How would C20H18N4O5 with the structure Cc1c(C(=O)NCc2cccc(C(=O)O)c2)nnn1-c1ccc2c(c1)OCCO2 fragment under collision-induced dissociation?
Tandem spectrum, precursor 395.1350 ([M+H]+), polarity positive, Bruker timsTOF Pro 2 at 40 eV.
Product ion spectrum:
134.0607(20) C8H8NO+
135.0447(100) C8H7O2+
160.0402(32) C9H6NO2+
176.0679(24)
188.0347(20)
188.0709(31)
190.0858(26)
216.0662(32)
Ion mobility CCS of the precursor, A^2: 198.6
